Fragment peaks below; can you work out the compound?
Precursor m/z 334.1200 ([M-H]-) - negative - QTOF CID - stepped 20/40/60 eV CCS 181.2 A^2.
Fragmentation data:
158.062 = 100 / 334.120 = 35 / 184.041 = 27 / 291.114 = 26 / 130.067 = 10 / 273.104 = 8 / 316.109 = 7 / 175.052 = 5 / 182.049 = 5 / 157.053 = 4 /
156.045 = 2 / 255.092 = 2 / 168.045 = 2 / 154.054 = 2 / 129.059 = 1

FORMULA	C19H17N3O3
SMILES	NC(=O)C(NC(=O)Cc1cc2ccccc2[nH]c1=O)c1ccccc1
